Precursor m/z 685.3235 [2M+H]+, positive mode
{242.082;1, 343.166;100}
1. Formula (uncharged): C19H22N2O4
2. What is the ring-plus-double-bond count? 10
3. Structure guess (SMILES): CCc1ccc(C(=O)Nc2cccc(C(=O)N3CCCC(O)C3)c2)o1
4. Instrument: Bruker timsTOF Pro 2
5. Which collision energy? 20 eV
6. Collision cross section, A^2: 255.9
